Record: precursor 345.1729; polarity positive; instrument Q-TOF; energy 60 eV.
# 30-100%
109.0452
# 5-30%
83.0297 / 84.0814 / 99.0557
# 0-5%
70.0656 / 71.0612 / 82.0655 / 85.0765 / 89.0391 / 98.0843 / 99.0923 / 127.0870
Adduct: [M+H]+
Candidate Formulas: C18H21FN4O2 (+2.2 ppm), C18H24N4OS (-4.2 ppm), C13H19F3N8 (-8.3 ppm); 54 CHNOPSFCl formulas within 10 ppm
Formula: C18H21FN4O2
Fragments: 127.0870 C6H11N2O+; 109.0452 C7H6F+; 99.0923 C5H11N2+; 84.0814 C5H10N+
Groups: amide; benzene ring; aryl fluoride
Smiles: O=C(Cc1cccc(F)c1)N1CCCN(c2nc(C3CC3)no2)CC1
